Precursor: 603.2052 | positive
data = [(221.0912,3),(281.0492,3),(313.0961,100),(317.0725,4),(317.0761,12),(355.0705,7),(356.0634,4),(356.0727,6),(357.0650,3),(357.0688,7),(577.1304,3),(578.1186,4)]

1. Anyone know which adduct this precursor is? [2M+Na]+
2. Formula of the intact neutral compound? C15H15FN2O3
3. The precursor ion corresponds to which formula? C30H30F2N4NaO6+
4. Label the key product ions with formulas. 313.0961 C15H15FN2NaO3+
5. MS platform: Bruker timsTOF Pro 2
6. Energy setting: 20 eV
